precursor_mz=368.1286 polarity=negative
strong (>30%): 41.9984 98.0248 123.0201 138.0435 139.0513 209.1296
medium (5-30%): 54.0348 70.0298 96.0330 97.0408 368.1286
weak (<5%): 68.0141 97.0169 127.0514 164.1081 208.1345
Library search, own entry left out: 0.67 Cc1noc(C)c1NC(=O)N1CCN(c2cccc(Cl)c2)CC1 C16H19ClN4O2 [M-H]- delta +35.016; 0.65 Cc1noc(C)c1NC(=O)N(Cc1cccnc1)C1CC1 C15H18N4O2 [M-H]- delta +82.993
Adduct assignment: [M-H]-
Neutral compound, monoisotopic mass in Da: 369.1358
Possible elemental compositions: C16H23N3O5S (+0.1 ppm), C11H21ClF5N5O (+1.1 ppm), C11H24ClN7O3S (+2.4 ppm), C18H24ClNO5 (+4.3 ppm); 47 CHNOPSFCl formulas within 5 ppm
What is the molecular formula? C16H23N3O5S
Motif-indicating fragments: 41.9984 = cyanate
Structure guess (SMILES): Cc1noc(C)c1S(=O)(=O)NC(=O)C1CC(=O)N(C2CCCCC2)C1
Which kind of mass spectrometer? Orbitrap ID-X, MSn scans merged into one pseudo-MS2
Collision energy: NCE 20/40/45/60 merged
